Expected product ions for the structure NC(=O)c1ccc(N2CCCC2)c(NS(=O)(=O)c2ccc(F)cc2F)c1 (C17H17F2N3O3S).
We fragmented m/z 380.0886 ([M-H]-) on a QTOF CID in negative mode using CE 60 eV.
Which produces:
strong (>30%): 93.015 113.021
medium (5-30%): 129.016 160.052
weak (<5%): 63.964 73.009 89.005 108.027 109.009 135.056 150.068 176.083 204.116 241.065 254.072
CCS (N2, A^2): 182.4
